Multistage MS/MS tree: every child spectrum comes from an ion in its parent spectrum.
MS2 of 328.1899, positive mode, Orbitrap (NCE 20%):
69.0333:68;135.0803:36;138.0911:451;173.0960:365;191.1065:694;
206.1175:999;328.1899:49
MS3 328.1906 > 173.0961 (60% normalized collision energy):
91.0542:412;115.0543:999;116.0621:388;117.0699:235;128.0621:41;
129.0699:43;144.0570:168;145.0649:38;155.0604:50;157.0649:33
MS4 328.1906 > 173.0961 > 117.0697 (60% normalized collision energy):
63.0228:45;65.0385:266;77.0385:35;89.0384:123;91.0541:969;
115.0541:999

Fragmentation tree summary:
C20H26NO3+ -(C8H13NO2)-> C12H13O+ -(C3H4O)-> C9H9+
{"adduct": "[M+H]+", "formula": "C20H25NO3", "name": "4-(4-ethylphenoxy)-N-(2-methoxy-5-methylphenyl)butanamide", "smiles": "CCc1ccc(OCCCC(=O)Nc2cc(C)ccc2OC)cc1"}
